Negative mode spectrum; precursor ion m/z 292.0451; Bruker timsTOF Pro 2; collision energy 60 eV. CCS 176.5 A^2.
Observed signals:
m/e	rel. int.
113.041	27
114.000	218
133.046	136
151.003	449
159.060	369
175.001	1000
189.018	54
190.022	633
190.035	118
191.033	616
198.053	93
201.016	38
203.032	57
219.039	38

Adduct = [M-H]-
Neutral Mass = 293.0522
Precursor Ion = C14H11FNO3S-
Fragments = 203.032 C12H8FS-; 201.016 C12H6FS-; 191.033 C11H8FS-; 189.018 C11H6FS-; 175.001 C10H4FS-
Formula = C14H12FNO3S
Rdbe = 9
Groups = carboxylic acid; amide; benzene ring; thiophene; aryl fluoride
Smiles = Cc1cc(C(=O)NCC(=O)O)sc1-c1ccc(F)cc1
